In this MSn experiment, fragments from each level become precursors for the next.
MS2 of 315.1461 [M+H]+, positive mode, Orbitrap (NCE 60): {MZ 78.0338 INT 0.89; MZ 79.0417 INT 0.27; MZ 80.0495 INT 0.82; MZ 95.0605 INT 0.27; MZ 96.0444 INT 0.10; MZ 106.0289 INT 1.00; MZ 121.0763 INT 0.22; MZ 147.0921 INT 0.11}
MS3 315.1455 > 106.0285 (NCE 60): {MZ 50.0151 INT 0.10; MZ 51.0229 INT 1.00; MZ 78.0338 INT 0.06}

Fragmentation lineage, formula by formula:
C16H19N4O3+ -(C10H15N3O2)-> C6H4NO+
Predicted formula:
C16H18N4O3
Proposed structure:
c1(C(=O)N2CC(C(=O)O)CC(c3cnn(C)c3)C2)ccncc1
